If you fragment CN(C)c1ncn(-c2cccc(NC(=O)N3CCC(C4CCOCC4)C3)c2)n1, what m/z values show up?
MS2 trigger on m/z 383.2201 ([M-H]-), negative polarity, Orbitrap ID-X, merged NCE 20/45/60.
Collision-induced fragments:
```text
383.2199 -> I=100
158.0353 -> I=99
41.9981 -> I=13
228.0883 -> I=11
156.0323 -> I=4
202.1090 -> I=4
```
